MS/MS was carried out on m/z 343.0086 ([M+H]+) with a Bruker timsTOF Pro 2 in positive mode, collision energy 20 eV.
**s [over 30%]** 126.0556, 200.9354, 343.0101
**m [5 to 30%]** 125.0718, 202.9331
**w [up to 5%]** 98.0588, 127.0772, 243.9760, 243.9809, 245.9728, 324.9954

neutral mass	342.0015
precursor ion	C13H13BrFN2O3+
fragments	324.9954 C13H11BrFN2O2+, 200.9354 C7H3BrFO+
neutral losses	H2O (water) to 324.9954
formula	C13H12BrFN2O3
rdbe	8
groups	amide, imide, benzene ring, aryl fluoride, aryl bromide
smiles	O=C(NCCN1C(=O)CCC1=O)c1cc(Br)ccc1F
